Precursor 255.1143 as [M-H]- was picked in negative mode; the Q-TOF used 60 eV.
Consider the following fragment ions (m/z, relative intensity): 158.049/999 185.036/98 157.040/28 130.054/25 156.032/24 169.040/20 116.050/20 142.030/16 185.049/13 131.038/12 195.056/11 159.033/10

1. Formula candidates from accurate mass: C6H18FN6O2P (+1.1 ppm), C15H16N2O2 (+1.6 ppm), C8H13FN8O (+7.6 ppm); 18 CHNOPSFCl formulas within 10 ppm
2. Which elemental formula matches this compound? C15H16N2O2
3. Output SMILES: c1cn(C)c(=O)c2cccc(NC(=O)C3CC3C)c12
